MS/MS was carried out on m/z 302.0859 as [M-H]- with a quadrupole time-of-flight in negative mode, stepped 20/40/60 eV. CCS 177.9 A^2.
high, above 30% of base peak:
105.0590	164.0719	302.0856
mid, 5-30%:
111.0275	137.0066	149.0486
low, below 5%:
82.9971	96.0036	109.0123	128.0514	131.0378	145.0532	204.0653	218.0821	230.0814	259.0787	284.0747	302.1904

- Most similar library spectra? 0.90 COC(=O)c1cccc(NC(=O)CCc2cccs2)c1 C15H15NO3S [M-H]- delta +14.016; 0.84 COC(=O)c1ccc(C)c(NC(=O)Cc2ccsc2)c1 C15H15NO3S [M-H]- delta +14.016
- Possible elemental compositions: C8H19ClFN5O2S (-0.1 ppm), C16H17NO3S (+0.9 ppm), C17H10FN5 (+3.8 ppm), C11H17F4NO2S (+5.2 ppm); 46 CHNOPSFCl formulas within 10 ppm
- Which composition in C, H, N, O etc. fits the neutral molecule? C16H17NO3S
- Enter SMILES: O=C(CCc1cccs1)Nc1cc(C(=O)OC)ccc1C
- Name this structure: methyl 4-methyl-3-[3-(thiophen-2-yl)propanamido]benzoate
